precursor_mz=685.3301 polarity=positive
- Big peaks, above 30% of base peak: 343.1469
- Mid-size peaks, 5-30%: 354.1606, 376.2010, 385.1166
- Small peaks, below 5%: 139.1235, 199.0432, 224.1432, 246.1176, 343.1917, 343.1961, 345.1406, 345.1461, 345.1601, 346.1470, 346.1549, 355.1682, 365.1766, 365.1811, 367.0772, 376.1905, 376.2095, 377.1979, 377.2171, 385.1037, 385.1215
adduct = [2M+Na]+
formula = C18H22FN3O2
name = 4-(2-fluorophenoxy)-1-[3-(1H-pyrazol-1-yl)piperidin-1-yl]butan-1-one
smiles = O=C(CCCOc1ccccc1F)N1CCCC(n2cccn2)C1
instrument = Bruker timsTOF Pro 2
collision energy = 40 eV
ccs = 266.2
